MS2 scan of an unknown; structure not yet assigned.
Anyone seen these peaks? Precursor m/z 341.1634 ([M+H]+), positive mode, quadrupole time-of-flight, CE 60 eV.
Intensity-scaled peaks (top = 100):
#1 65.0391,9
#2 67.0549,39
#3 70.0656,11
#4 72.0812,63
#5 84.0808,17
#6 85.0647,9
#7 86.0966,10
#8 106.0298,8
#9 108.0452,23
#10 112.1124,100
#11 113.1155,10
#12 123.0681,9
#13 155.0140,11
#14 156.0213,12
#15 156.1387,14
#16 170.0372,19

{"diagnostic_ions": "72.0812 = valine immonium", "formula": "C17H25ClN2O3", "rdbe": "6", "groups": "amide; methoxy; secondary amine; benzene ring; aryl chloride", "smiles": "COc1ccc(NC(=O)C(NC2CCOCC2)C(C)C)cc1Cl", "name": "N-(3-chloro-4-methoxyphenyl)-3-methyl-2-[(oxan-4-yl)amino]butanamide"}
